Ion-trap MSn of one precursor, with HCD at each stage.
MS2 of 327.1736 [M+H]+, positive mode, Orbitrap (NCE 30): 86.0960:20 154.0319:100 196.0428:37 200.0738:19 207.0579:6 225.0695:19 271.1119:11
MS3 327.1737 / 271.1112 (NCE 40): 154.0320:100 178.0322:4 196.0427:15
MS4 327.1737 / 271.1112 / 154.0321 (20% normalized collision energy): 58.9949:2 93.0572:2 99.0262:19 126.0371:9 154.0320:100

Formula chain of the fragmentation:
C16H27N2O3S+, minus C4H8 gives C12H19N2O3S+, minus C5H11NO2 gives C7H8NOS+
{"formula": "C16H26N2O3S", "smiles": "CCOC(=O)c1cc(CC)sc1NC(=O)CCNC(C)(C)C"}
